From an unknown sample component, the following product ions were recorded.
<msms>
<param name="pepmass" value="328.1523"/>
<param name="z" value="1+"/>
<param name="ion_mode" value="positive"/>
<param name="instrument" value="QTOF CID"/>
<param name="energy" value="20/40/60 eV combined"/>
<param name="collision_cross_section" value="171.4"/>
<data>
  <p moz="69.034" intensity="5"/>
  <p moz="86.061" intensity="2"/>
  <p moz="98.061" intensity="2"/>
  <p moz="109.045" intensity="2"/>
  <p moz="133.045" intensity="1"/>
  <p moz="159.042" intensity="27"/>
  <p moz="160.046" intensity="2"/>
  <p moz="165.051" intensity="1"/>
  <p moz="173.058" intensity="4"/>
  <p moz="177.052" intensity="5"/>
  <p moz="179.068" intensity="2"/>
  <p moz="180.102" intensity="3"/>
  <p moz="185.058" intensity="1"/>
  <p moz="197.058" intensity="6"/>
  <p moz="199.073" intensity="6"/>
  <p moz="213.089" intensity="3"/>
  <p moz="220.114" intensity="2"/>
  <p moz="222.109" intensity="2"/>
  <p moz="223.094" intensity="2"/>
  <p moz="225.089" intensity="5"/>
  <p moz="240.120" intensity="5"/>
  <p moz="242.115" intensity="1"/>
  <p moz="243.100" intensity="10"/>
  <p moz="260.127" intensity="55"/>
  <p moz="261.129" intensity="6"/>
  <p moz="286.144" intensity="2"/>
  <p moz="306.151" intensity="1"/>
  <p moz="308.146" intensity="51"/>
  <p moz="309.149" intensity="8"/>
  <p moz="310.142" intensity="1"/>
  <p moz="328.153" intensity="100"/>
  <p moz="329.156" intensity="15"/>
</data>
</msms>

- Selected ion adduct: [M+H]+
- Neutral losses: FH (hydrogen fluoride) to 308.146
- What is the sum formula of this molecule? C17H20F3NO2
- Which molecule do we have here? N-({4-[3-(trifluoromethyl)phenyl]oxan-4-yl}methyl)cyclopropanecarboxamide
- Identify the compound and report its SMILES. C1CC(CNC(=O)C2CC2)(c2cccc(C(F)(F)F)c2)CCO1
